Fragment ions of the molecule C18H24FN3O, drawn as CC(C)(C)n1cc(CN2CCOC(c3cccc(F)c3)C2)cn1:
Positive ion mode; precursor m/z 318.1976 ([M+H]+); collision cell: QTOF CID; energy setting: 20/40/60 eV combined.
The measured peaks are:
strong (>30%): 81.045 [C4H5N2+] 137.108 [C8H13N2+]
weak (<5%): 262.135 [C14H17FN3O+]
